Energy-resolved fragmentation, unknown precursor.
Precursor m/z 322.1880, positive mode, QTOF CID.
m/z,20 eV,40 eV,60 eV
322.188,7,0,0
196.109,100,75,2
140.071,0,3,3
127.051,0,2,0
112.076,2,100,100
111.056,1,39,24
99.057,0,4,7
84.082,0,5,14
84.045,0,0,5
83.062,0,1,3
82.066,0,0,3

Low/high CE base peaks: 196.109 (C9H14N3O2+) / 112.076 (C6H10NO+).
{"adduct": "[M+H]+", "fragments": "196.109 C9H14N3O2+; 112.076 C6H10NO+; 111.056 C5H7N2O+; 84.082 C5H10N+", "formula": "C15H23N5O3", "smiles": "Cc1nnc(C2CN(Cc3nc(C(C)(C)C)no3)CC(C)O2)o1"}
